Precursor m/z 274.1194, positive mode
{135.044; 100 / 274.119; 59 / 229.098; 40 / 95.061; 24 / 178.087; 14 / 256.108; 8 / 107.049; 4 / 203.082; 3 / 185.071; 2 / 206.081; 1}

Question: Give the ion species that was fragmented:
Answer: [M+H]+
Question: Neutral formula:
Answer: C14H15N3O3
Question: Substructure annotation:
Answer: carboxylic acid; amide; benzene ring; pyrazole
Question: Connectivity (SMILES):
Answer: CC(C(=O)NCc1ccc(C(=O)O)cc1)n1cccn1
Question: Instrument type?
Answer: Bruker timsTOF Pro 2
Question: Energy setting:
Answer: 20 eV
Question: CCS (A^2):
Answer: 168.1
